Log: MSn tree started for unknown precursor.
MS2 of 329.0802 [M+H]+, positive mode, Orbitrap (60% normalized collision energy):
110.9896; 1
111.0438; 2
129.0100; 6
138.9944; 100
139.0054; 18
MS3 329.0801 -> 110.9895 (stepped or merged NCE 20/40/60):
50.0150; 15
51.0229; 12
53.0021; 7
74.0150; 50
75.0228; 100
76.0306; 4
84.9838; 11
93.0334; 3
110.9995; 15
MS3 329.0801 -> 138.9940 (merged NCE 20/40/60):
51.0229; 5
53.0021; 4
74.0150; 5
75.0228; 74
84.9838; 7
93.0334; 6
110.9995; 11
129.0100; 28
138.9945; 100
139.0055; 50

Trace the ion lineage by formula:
C16H14ClN4O2+ -(C9H10N4O)-> C7H4ClO+
1. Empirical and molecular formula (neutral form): C16H13ClN4O2
2. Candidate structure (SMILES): COc1ccc(-c2nc(N)n(C(=O)c3ccccc3Cl)n2)cc1
